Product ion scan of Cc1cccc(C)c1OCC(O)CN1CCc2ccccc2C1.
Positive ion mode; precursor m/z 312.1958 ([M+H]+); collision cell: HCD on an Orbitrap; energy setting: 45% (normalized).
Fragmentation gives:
44.0494 148
86.0597 111
105.0695 48
117.0696 69
119.0852 57
132.0804 489
135.0800 25
146.0961 999
158.0962 42
172.1119 162
174.1276 53
190.1223 200
202.1333 35
312.1957 57
